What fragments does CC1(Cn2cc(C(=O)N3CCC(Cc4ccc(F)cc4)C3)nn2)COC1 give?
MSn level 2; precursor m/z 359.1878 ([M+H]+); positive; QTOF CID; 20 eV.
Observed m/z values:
85.0660 123
154.0873 559
178.1033 213
180.1190 157
192.1189 80
206.0980 77
247.1251 999
331.1820 499
359.1889 741
CCS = 182.1
